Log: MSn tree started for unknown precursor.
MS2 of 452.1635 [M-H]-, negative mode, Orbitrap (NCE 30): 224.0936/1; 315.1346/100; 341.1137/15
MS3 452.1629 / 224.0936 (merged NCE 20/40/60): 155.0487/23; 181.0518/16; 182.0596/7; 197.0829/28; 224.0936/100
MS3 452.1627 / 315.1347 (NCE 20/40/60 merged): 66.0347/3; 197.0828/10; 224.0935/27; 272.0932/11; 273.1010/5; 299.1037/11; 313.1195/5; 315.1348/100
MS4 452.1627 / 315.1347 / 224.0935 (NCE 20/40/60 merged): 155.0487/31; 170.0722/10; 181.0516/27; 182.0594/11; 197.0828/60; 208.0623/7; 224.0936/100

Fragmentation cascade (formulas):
C25H19FN7O-, minus C13H9FN2O gives C12H10N5-
C25H19FN7O-, minus C7H4FNO gives C18H15N6-, minus C6H5N gives C12H10N5-
What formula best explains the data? C25H20FN7O
Report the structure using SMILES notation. Cn1cc(-c2ccc3c(Nc4cccc(NC(=O)Nc5cccc(F)c5)c4)ncnc3c2)cn1
Name: SP-96
